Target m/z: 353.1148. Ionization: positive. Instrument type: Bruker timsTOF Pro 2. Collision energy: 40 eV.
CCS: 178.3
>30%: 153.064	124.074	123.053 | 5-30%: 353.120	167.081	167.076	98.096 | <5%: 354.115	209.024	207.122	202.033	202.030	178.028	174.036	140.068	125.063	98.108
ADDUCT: [M+Na]+
FORMULA: C14H22N2O5S
FRAGMENTS: 153.064 C5H10N2NaO2+; 124.074 C5H11NNaO+; 123.053 C4H8N2NaO+
GROUPS: amide, methoxy, sulfonamide, benzene ring
SMILES: COCCN(C(C)C(N)=O)S(=O)(=O)c1ccc(OC)c(C)c1
